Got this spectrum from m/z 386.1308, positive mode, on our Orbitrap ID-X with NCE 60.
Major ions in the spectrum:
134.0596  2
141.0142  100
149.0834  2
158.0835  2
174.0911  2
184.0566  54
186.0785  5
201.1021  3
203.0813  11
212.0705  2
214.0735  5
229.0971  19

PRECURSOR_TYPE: [M+H]+. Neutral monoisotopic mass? 385.1238. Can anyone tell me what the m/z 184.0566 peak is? C9H8F2NO+. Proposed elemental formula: C20H17F2N3O3. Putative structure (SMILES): COc1ccc(-c2ccc(=O)n(CCNC(=O)c3c(F)cccc3F)n2)cc1.
